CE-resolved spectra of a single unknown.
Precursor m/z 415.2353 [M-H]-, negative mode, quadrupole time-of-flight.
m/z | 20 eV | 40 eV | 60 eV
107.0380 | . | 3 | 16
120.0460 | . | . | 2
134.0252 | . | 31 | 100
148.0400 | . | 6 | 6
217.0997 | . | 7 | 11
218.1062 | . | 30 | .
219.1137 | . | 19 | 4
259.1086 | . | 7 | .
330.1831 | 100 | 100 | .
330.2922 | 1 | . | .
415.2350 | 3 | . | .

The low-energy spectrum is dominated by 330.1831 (C18H24N3O3-), the high-energy spectrum by 134.0252 (C7H4NO2-).
Formula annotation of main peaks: 330.1831 C18H24N3O3-, 219.1137 C12H15N2O2-, 218.1062 C12H14N2O2-, 217.0997 C12H13N2O2-, 134.0252 C7H4NO2-
So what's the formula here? C22H32N4O4
Propose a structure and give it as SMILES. CC(C)NC(=O)N1CCCC(C(=O)Nc2cccc(OCC(=O)N3CCCC3)c2)C1
Compound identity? N3-{3-[2-oxo-2-(pyrrolidin-1-yl)ethoxy]phenyl}-N1-(propan-2-yl)piperidine-1,3-dicarboxamide
